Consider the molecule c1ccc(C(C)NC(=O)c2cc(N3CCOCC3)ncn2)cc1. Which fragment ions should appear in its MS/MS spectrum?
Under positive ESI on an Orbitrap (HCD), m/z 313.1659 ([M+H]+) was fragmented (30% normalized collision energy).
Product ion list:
105.069:999 137.071:53 209.103:639
